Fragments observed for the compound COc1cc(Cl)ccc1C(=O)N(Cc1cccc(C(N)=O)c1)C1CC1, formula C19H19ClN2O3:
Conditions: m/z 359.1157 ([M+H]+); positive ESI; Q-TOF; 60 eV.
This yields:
**S (30-100%)** 125.9872 [C6H3ClO+], 169.0056 [C8H6ClO2+], 111.0000 [C6H4Cl+]
**M (5-30%)** 153.9821 [C7H3ClO2+], 77.0393 [C6H5+], 134.0605 [C8H8NO+], 106.0657 [C7H8N+], 79.0551 [C6H7+], 113.0158 [C6H6Cl+], 97.9921 [C5H3Cl+], 75.0238 [C6H3+]
**W (0-5%)** 141.0116 [C7H6ClO+], 116.0503 [C8H6N+], 91.0540 [C7H7+], 74.0160 [C6H2+]
Ion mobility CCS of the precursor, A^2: 181.6
